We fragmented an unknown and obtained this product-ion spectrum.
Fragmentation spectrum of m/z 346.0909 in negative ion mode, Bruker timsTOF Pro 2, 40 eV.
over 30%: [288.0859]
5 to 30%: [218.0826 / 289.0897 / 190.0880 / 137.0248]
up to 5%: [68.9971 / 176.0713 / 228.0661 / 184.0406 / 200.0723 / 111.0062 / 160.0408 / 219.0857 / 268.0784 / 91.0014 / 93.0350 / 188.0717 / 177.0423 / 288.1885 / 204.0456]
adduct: [M-H]-
neutral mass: 347.0981
precursor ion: C15H15F3NO5-
fragments: 288.0859 C13H13F3NO3-, 218.0826 C12H12NO3-, 176.0713 C10H10NO2-
formula: C15H16F3NO5
rdbe: 7
groups: carboxylic acid; amide; benzene ring; morpholine; trifluoromethyl
smiles: CC1CN(C(=O)c2cccc(OCC(=O)O)c2)CC(C(F)(F)F)O1
name: 2-{3-[2-methyl-6-(trifluoromethyl)morpholine-4-carbonyl]phenoxy}acetic acid
